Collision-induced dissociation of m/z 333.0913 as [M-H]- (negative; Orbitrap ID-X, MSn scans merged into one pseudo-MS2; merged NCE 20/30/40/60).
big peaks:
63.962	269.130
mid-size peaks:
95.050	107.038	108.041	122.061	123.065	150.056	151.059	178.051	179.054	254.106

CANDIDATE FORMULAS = C19H15ClN4 (+0.2 ppm), C16H18N2O4S (-0.5 ppm), C9H12F6N6O (+2.7 ppm), C9H21ClFN4O4P (+3.8 ppm); 46 CHNOPSFCl formulas within 5 ppm
FORMULA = C16H18N2O4S
FRAGMENTS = 269.130 C16H17N2O2-; 122.061 C7H8NO-; 63.962 O2S-
SMILES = Cc1cc(C(=O)Nc2ccc(N3CCCS3(=O)=O)cc2)c(C)o1
